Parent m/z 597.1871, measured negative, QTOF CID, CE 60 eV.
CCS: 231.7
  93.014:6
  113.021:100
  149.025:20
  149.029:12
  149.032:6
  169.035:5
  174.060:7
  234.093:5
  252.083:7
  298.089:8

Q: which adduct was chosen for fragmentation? [2M-H]-. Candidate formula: C14H15F2NO4. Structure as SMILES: O=C(O)CN(C(=O)c1cc(F)ccc1F)C1CCOCC1.
